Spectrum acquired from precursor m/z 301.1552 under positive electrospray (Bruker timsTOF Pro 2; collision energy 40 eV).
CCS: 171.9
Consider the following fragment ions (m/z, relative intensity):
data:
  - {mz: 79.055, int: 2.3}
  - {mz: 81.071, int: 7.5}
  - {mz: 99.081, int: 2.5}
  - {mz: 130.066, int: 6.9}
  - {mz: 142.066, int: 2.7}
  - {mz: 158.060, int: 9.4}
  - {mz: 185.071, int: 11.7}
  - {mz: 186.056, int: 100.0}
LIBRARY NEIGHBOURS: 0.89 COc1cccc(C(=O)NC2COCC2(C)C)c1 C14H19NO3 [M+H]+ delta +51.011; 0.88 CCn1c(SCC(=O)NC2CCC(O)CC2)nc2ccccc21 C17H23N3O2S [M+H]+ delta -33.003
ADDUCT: [M+H]+
NEUTRAL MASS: 300.1474
FORMULA: C17H20N2O3
FRAGMENTS: 186.056 C11H8NO2+; 185.071 C11H9N2O+; 158.060 C10H8NO+
SMILES: n1cc(C(=O)NC2CCCOCC2)c(O)c2cccc(C)c12
